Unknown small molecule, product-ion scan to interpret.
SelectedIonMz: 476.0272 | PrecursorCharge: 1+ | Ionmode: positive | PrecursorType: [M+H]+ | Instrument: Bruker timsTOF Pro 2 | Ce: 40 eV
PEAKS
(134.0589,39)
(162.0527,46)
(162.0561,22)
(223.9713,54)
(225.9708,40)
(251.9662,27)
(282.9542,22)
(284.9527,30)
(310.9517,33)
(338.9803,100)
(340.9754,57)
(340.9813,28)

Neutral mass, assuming [M+H]+: 476.0272 - 1.0073 = 475.0199 Da.
Allowing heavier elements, C20H18BrN3O4S fits at -0.5 ppm (RDBE 13).
Main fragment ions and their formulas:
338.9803 C13H12BrN2O2S+, loss of C7H7NO2
282.9542 C10H8BrN2OS+, loss of C10H11NO3
162.0561 C9H8NO2+, loss of C11H11BrN2O2S
Putative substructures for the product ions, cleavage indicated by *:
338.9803 *C(=O)C(C)Sc1nc2ccc(Br)cc2c(=O)n1CC
282.9542 *Sc1nc2ccc(Br)cc2c(=O)n1CC
Structure: CCn1c(SC(C)C(=O)Nc2ccc3c(c2)OCO3)nc2ccc(Br)cc2c1=O (C20H18BrN3O4S).
Isomers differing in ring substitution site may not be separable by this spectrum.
